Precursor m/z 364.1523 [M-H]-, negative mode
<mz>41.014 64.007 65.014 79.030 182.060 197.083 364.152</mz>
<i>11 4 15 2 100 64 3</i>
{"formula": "C18H19N7O2", "fragments": "197.083 C11H9N4-; 182.060 C10H6N4-; 65.014 C3HN2-", "smiles": "COC(C(=O)Nc1[nH]nc2c1c(-c1ccccc1)nn2C)c1cnn(C)c1", "instrument": "Orbitrap ID-X, MSn scans merged into one pseudo-MS2", "collision_energy": "merged NCE 20/30/40/60"}
